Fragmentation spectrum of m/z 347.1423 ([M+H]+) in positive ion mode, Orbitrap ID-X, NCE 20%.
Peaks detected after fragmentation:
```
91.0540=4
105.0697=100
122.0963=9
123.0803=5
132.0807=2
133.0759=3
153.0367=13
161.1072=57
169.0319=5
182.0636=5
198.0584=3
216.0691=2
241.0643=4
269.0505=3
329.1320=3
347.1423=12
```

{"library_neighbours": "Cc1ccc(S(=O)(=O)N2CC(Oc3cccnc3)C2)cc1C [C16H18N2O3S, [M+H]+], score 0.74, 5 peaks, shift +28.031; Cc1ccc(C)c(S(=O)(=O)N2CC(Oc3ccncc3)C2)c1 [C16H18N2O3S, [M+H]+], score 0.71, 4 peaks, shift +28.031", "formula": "C18H22N2O3S", "precursor_ion": "C18H23N2O3S+", "fragments": "241.0643 C10H13N2O3S+, 182.0636 C9H12NOS+, 169.0319 C8H9O2S+, 161.1072 C10H13N2+, 153.0367 C8H9OS+, 122.0963 C8H12N+, 105.0697 C8H9+, 91.0540 C7H7+", "diagnostic_ions": "91.0540 = benzyl/tropylium", "smiles": "Cc1ccc(C)c(S(=O)(=O)NCC(=O)NCCc2ccccc2)c1", "name": "2-(2,5-dimethylphenylsulfonamido)-N-phenethylacetamide"}
